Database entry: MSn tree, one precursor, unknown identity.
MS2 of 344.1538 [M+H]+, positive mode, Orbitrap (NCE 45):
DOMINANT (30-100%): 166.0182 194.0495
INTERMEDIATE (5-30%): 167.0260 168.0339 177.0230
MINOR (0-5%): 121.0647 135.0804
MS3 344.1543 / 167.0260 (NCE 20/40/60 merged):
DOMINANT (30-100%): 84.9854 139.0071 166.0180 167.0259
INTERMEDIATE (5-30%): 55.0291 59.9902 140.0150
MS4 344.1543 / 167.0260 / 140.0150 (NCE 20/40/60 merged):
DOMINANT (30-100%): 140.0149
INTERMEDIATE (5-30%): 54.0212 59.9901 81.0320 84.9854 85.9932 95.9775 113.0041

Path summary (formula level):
C17H22N5OS+, minus C12H17O gives C5H5N5S+, minus CHN gives C4H4N4S+
FORMULA: C17H21N5OS
SMILES: Cc1ccc(C(C)C)c(OCCSc2nc3ncnc(N)c3[nH]2)c1
NAME: 8-({2-[5-methyl-2-(propan-2-yl)phenoxy]ethyl}sulfanyl)-9H-purin-6-amine
